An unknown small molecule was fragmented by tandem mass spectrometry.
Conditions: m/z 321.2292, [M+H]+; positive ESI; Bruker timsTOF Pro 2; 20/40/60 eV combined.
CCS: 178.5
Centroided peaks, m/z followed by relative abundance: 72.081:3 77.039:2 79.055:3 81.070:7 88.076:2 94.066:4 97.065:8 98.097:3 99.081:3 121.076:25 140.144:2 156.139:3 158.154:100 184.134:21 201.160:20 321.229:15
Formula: C17H28N4O2
Smiles: CCCN(CC1CCCCO1)C(=O)NC1CCCc2cn[nH]c21
Name: 1-[(oxan-2-yl)methyl]-1-propyl-3-(4,5,6,7-tetrahydro-1H-indazol-7-yl)urea
